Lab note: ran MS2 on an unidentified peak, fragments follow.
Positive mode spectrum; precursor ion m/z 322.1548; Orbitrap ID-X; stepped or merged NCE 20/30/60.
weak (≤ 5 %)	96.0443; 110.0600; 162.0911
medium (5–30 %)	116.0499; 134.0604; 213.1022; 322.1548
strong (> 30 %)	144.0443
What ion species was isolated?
[M+H]+
Loss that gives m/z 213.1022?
C6H7NO
Which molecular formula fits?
C19H19N3O2
Which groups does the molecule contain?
amide, benzene ring, pyridine, indole, pyrrolidine
Best-matching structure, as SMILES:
Cc1ccc(OC2CCN(C(=O)c3ccc4cc[nH]c4c3)C2)nc1
